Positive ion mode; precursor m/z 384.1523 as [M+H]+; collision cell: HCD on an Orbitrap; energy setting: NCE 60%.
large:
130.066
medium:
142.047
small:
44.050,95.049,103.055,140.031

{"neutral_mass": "383.1445", "formula": "C21H19F2N3O2", "precursor_ion": "C21H20F2N3O2+", "fragments": "142.047 C7H6F2N+, 130.066 C9H8N+", "groups": "amide, lactam, benzene ring, indole, aryl fluoride", "smiles": "N1(c2c(F)cccc2F)CC(C(=O)N(C)Cc2cc3ccccc3[nH]2)CC1=O"}
